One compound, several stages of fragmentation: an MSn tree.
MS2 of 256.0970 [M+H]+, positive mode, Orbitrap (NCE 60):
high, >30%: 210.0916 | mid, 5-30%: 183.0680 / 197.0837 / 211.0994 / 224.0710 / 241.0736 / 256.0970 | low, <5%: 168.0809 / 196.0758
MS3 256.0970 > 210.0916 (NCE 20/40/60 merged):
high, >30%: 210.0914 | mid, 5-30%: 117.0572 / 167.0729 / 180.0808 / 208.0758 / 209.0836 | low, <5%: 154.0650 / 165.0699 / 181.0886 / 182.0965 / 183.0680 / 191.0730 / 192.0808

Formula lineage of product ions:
C15H14NO3+ -(CH2O2)-> C14H12NO+
Formula: C15H13NO3
Smiles: CC(C(=O)O)c1ccc2c(c1)Cc1cccnc1O2
Name: pranoprofen
